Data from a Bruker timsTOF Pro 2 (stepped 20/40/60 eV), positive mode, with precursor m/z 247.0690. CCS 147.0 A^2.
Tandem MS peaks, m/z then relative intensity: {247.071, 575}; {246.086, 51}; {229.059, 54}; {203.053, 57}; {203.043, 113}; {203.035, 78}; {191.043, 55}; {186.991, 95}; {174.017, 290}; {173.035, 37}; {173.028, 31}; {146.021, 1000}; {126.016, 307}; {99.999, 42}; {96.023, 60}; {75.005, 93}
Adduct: [M+H-NH3]+
Fragments: 229.059 C10H8F3N2O+, 203.043 C8H6F3N2O+, 191.043 C7H6F3N2O+, 174.017 C7H3F3NO+, 146.021 C6H3F3N+
Neutral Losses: H2O (water) to 229.059
Formula: C10H12F3N3O2
Rdbe: 5
Groups: amide, alcohol, primary amine, pyridine, trifluoromethyl
Smiles: NC(CO)CNC(=O)c1ccc(C(F)(F)F)cn1
